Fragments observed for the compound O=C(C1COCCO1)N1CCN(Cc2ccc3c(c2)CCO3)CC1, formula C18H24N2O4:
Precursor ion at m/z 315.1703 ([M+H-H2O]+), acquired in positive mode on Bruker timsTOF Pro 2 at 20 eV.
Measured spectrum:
[
* m/z 84.081 intensity 2 id C5H10N+
* m/z 95.013 intensity 5 id C5H3O2+
* m/z 121.065 intensity 100 id C8H9O+
* m/z 127.087 intensity 10 id C6H11N2O+
* m/z 150.092 intensity 4 id C9H12NO+
* m/z 178.087 intensity 16 id C10H12NO2+
* m/z 215.071 intensity 25
* m/z 315.171 intensity 49 id C18H23N2O3+
]
Ion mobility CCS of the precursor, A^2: 175.4
